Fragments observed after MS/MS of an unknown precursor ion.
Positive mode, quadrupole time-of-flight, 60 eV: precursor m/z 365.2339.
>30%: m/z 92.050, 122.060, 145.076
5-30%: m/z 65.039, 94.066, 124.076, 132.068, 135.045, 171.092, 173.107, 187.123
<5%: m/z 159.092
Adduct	[M+H]+
Formula	C22H28N4O
Smiles	COc1ccncc1CN1CCCC(c2nc3ccccc3n2C(C)C)C1
Name	2-{1-[(4-methoxypyridin-3-yl)methyl]piperidin-3-yl}-1-(propan-2-yl)-1H-1,3-benzodiazole
